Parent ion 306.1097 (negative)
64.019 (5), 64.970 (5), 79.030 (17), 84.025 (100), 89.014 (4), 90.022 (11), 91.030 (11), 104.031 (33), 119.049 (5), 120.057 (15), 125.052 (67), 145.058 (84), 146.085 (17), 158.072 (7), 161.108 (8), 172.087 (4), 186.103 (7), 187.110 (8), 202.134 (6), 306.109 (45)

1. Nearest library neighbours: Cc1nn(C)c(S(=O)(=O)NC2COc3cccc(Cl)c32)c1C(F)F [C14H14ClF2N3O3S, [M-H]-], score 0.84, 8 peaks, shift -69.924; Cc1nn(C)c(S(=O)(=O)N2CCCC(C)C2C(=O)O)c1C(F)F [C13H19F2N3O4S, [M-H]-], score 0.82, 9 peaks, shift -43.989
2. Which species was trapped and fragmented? [M-H]-
3. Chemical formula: C12H19F2N3O2S
4. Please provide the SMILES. CCC1(CNS(=O)(=O)c2c(C(F)F)c(C)nn2C)CC1
5. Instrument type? Bruker timsTOF Pro 2
6. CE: 40 eV
7. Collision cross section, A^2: 164.4
